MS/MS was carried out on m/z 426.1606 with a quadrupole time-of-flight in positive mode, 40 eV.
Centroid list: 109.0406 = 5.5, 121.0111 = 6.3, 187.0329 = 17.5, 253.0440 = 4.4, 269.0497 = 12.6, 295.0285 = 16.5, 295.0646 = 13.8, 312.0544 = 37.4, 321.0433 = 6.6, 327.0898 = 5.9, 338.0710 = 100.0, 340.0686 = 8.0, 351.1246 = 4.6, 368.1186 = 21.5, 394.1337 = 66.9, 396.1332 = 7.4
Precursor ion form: [M+H]+
Which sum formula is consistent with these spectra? C21H23N5O3S
What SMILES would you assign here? CCCCn1c(=O)[nH]c(=O)c2c1nc(-c1csc(-c3ccccc3)n1)n2CCOC
